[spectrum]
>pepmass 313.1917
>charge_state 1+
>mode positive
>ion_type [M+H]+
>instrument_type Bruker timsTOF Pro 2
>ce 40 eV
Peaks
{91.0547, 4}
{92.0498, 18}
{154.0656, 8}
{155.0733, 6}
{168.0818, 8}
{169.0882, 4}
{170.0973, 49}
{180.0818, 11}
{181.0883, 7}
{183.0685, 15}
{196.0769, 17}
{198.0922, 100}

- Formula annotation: C19H24N2O2
- Assigned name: (1R,2R)-2-[({3-[(pyridin-2-yl)methoxy]phenyl}methyl)amino]cyclohexan-1-ol
- Identify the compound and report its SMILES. C1CCCC(O)C1NCc1cccc(OCc2ccccn2)c1
